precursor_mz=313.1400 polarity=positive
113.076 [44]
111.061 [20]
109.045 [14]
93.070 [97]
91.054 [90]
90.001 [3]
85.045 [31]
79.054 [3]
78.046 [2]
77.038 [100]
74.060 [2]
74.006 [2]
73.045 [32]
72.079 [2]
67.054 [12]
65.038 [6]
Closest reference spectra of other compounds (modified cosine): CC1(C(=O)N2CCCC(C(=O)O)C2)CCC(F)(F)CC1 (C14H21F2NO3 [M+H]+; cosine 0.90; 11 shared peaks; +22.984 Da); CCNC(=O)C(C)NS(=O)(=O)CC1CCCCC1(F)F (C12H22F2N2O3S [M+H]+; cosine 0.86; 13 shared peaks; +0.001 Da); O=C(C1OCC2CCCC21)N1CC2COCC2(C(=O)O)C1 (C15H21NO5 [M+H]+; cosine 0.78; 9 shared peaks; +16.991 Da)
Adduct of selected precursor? [M+H]+
Formulas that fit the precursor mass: C13H26FO3PS (+0.9 ppm), C12H22F2N2O3S (+2.6 ppm), C10H19F3N6S (-5.4 ppm), C11H24N2O6S (-8.9 ppm); 40 CHNOPSFCl formulas within 10 ppm
Best-fit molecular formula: C12H22F2N2O3S
What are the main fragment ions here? 93.070 C7H9+; 91.054 C7H7+; 77.038 C6H5+
To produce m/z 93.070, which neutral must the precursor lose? C5H14F2N2O3S
Rings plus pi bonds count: 2
Which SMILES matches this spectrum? C1CC(CS(=O)(=O)NC(C)C(=O)NCC)CCC1(F)F
MS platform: Bruker timsTOF Pro 2
Collision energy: 60 eV
Collision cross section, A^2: 174.5
